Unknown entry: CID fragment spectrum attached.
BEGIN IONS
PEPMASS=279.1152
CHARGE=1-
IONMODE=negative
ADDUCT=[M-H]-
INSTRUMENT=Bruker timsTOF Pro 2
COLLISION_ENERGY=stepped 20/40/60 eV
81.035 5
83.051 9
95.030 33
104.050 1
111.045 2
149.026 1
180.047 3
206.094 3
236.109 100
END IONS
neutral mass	280.1223
precursor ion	C14H16FN2O3-
fragments	236.109 C13H15FNO2-, 95.030 C6H4F-, 83.051 C5H7O-
neutral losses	CHNO (isocyanic acid) to 236.109
formula	C14H17FN2O3
rdbe	7
groups	amide; benzene ring; aryl fluoride
smiles	NC(=O)C(NC(=O)C1CCCCO1)c1ccc(F)cc1
